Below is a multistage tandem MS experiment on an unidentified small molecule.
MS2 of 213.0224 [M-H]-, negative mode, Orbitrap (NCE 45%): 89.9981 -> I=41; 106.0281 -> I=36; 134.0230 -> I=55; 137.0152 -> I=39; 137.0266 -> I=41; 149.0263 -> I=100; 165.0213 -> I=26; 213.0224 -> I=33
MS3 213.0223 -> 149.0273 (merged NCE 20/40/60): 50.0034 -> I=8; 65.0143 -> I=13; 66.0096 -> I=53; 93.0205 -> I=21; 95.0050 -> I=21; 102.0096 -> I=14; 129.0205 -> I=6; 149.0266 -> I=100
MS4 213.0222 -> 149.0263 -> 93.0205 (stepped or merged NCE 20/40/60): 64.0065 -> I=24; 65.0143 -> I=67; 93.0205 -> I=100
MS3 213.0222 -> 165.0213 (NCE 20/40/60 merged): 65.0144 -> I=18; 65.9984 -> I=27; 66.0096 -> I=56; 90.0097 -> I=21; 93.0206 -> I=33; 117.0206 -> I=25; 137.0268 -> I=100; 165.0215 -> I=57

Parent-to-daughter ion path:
C7H3F2N4O2- -(CHFO2)-> C6H2FN4- -(C3HF)-> C3HN4-
C7H3F2N4O2- -(CHFO)-> C6H2FN4O-
Formula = C7H4F2N4O2
Smiles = O=C(O)c1cnc2ncnn2c1C(F)F
